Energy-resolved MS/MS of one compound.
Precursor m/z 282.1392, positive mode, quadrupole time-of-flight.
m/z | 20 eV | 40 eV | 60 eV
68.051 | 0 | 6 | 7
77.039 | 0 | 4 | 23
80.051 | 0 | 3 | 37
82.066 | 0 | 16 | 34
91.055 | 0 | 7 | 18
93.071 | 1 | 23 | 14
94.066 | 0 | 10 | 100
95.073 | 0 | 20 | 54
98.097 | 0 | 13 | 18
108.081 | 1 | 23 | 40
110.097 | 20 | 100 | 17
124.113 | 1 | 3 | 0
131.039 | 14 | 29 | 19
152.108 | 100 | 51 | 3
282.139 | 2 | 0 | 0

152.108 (C9H14NO+) rules the low-energy spectrum, and 94.066 (C6H8N+) rules the high-energy one.
1. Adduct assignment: [M+H]+
2. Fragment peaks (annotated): 152.108 C9H14NO+; 131.039 C3H7N4S+; 110.097 C7H12N+; 108.081 C7H10N+; 98.097 C6H12N+; 95.073 C6H9N+; 94.066 C6H8N+; 82.066 C5H8N+
3. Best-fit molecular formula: C12H19N5OS
4. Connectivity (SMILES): CC(Sc1nnc(N)n1C)c1ncc(C(C)(C)C)o1
